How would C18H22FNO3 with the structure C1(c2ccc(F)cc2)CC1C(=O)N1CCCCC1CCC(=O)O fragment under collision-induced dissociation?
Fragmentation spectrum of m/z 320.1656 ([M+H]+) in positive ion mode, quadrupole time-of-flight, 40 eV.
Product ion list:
{"peak_list": [[95.0854, 4, "C7H11+"], [109.0454, 4, "C7H6F+"], [115.0549, 18], [122.0973, 2], [125.0390, 4, "C10H5+"], [133.0459, 7, "C9H6F+"], [135.0613, 71, "C9H8F+"], [140.1078, 69, "C8H14NO+"], [143.0505, 3], [145.0456, 100, "C10H6F+"], [158.1181, 19, "C8H16NO2+"], [163.0558, 56, "C10H8FO+"]]}
CCS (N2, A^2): 175.4
